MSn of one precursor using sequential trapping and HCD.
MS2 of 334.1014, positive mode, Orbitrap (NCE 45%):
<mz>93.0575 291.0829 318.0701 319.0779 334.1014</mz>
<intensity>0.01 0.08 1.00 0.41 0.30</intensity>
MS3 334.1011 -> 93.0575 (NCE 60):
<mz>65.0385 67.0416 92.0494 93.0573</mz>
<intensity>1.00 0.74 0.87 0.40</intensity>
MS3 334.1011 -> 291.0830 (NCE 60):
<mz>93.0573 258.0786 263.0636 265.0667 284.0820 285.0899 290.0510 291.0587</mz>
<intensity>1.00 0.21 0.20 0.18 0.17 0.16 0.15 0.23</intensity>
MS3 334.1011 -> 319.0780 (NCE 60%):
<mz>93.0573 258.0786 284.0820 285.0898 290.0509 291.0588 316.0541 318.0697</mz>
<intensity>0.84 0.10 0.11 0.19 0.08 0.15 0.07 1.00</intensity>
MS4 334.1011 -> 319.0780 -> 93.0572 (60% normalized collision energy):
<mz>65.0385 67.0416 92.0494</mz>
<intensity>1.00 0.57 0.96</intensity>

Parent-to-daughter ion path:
C19H16N3OS+ -(C13H9N2OS)-> C6H7N+
C19H16N3OS+ -(CH3)-> C18H13N3OS+ -(C12H6N2OS)-> C6H7N+
{"adduct": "[M+H]+", "formula": "C19H15N3OS", "smiles": "COc1ccccc1-c1ccc(C#N)c(SCc2ccncc2)n1"}
